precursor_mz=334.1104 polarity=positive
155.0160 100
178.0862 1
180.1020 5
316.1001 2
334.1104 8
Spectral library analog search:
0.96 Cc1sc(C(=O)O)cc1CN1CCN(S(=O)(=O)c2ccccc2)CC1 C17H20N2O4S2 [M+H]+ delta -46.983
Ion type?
[M+H]+
What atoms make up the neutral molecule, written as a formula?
C17H19NO4S
MS2 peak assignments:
180.1020 C10H14NO2+, 155.0160 C7H7O2S+
Does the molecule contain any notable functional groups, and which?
carboxylic acid, tertiary amine, benzene ring, thiophene
Identify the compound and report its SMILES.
Cc1sc(C(=O)O)cc1CN(C)CC1COc2ccccc2O1
MS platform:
Orbitrap ID-X
CE:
NCE 20
